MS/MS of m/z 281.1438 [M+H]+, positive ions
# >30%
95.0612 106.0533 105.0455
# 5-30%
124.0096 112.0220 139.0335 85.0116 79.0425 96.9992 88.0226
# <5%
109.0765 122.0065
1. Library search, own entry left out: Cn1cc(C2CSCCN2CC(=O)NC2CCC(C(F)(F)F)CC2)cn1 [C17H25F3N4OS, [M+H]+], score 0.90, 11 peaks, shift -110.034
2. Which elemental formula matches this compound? C13H20N4OS
3. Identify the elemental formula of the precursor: C13H21N4OS+
4. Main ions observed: 139.0335 C6H7N2S+, 124.0096 C5H4N2S+, 112.0220 C5H6NS+, 106.0533 C6H6N2+, 105.0455 C6H5N2+, 95.0612 C5H7N2+, 85.0116 C4H5S+, 79.0425 C5H5N+
5. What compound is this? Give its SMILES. Cn1cc(C2CSCCN2CC(=O)NC2CC2)cn1
6. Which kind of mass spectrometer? Bruker timsTOF Pro 2
7. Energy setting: 60 eV
8. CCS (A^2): 164.2
